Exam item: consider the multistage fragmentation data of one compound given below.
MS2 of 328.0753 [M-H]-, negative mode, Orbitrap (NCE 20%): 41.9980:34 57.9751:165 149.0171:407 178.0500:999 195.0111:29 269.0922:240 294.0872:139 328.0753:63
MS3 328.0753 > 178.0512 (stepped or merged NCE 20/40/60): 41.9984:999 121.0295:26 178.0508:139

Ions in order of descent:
C16H14N3O3S- -(C7H6N2S)-> C9H8NO3-
Chemical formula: C16H15N3O3S
Candidate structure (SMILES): COC(=O)c1cccc(C(=O)NC(=S)NCc2cccnc2)c1
